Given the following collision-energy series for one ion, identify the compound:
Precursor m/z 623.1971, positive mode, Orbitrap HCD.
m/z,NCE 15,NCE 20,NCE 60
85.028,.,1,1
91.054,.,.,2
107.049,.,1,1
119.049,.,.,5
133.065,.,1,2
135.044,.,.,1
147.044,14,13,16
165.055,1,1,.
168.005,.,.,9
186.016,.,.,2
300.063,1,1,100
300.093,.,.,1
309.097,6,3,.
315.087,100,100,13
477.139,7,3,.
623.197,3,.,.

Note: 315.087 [C17H15O6+] is the top peak at low CE, replaced by 300.063 [C16H12O6+] once the energy is high.
ADDUCT: [M+H]+
FORMULA: C29H34O15
CLASS: Flavonoids / Flavonoid glycosides
SMILES: COc1ccc(-c2cc(=O)c3c(O)c(OC)c(OC4OC(CO)C(O)C(O)C4OC4OC(C)C(O)C(O)C4O)cc3o2)cc1
